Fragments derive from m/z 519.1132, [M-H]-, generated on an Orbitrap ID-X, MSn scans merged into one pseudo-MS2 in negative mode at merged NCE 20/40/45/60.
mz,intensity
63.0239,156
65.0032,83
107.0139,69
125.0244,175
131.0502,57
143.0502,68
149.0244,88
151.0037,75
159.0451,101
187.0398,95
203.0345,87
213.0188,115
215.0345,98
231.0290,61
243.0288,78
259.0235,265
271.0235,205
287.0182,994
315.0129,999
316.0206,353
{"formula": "C24H24O13", "class": "Phenylpropanoids and polyketides > Flavonoids > Flavonoid glycosides", "groups": "ester, phenol, alcohol, methoxy, benzene ring", "smiles": "COc1c(O)cc(-c2oc3cc(O)cc(O)c3c(=O)c2OC2OC(C)C(OC(C)=O)C(O)C2O)cc1O"}
